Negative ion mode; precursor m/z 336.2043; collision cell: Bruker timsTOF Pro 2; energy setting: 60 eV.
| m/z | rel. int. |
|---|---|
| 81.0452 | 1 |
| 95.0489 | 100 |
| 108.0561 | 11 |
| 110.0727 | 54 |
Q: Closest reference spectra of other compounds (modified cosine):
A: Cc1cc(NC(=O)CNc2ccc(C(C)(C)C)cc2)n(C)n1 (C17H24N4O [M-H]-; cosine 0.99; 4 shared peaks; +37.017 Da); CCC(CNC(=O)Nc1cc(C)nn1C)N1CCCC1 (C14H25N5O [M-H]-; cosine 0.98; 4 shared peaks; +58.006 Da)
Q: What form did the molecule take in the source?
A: [M-H]-
Q: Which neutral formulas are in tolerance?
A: C16H27N5O3 (+0.6 ppm), C16H35NO2S2 (+1.9 ppm), C15H31NO7 (+4.5 ppm), C16H30ClF2N3 (+5.8 ppm); 16 CHNOPSFCl formulas within 10 ppm
Q: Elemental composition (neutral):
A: C16H27N5O3
Q: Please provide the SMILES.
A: Cc1cc(NC(=O)NCC(C2CCOC2)N2CCOCC2)n(C)n1
